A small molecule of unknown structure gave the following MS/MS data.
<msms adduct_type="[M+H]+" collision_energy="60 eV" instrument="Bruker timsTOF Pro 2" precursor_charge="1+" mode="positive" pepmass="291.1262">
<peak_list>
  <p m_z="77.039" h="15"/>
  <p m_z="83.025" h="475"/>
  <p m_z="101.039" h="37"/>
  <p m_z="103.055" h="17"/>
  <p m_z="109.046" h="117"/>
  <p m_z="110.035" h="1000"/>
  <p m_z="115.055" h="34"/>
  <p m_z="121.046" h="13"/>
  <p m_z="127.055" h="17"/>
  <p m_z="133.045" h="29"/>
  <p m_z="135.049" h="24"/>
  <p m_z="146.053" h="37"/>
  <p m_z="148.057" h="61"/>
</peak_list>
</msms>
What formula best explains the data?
C14H15FN4O2
Predicted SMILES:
n1c(C(=O)N2CCOC(c3ccccc3F)C2)cnn1C
